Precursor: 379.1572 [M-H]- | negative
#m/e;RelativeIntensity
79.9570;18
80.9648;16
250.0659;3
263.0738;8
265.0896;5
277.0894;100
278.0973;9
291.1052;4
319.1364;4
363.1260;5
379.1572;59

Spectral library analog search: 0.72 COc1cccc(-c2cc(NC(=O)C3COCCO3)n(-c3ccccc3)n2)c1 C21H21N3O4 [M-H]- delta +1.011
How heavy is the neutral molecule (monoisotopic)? 380.1657
Formulas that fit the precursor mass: C18H30F2O2S2 (-2.8 ppm), C20H28O5S (-3.3 ppm), C16H30ClN2O4P (+3.4 ppm); 45 CHNOPSFCl formulas within 5 ppm
Write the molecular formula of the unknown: C20H28O5S
Precursor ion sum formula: C20H27O5S-
Annotated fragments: 363.1260 C19H23O5S-, 319.1364 C18H23O3S-, 278.0973 C15H18O3S-, 277.0894 C15H17O3S-, 265.0896 C14H17O3S-, 263.0738 C14H15O3S-, 80.9648 HO3S-, 79.9570 O3S-
Degrees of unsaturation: 7
Which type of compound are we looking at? Lipids and lipid-like molecules > Prenol lipids > Diterpenoids
Please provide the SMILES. CC(C)c1cc2c(cc1S(=O)(=O)O)C1(C)CCCC(C)(C(=O)O)C1CC2
What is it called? Ecabet
MS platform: Orbitrap ID-X
CE: NCE 60
